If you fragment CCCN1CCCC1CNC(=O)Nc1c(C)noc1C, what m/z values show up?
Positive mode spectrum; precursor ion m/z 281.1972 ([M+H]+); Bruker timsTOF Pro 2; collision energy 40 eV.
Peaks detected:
72.081 (4, C4H10N+), 84.081 (35, C5H10N+), 85.041 (2, C3H5N2O+), 86.060 (3, C4H8NO+), 98.097 (9, C6H12N+), 112.113 (5, C7H14N+), 124.113 (2, C8H14N+), 126.129 (100, C8H16N+), 127.087 (29, C6H11N2O+), 143.155 (3, C8H19N2+), 169.134 (28, C9H17N2O+)
Ion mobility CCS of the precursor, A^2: 168.2
